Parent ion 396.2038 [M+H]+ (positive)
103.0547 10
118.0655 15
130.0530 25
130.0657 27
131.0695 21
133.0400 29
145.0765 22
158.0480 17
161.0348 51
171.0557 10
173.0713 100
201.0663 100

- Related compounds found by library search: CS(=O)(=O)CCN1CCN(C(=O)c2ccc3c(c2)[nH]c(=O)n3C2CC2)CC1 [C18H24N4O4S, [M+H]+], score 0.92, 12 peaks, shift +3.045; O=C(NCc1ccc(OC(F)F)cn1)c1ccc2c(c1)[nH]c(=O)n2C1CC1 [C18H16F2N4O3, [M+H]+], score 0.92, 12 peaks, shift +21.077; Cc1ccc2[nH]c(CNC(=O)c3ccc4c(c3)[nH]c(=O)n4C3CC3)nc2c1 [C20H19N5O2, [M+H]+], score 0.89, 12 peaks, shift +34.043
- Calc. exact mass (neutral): 395.1957
- Formulas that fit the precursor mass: C21H25N5O3 (+2.0 ppm), C19H30N3O4P (-2.2 ppm), C15H26N9O2P (+4.6 ppm), C21H30FNO3S (+8.8 ppm), C15H30FN5O4S (-9.4 ppm); 63 CHNOPSFCl formulas within 10 ppm
- Suggest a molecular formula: C21H25N5O3
- Deduced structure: CC(C)c1nc(C2CCN(C(=O)c3ccc4c(c3)[nH]c(=O)n4C3CC3)CC2)no1
- MS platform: Bruker timsTOF Pro 2
- CE: 60 eV
- Collision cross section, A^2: 207.2
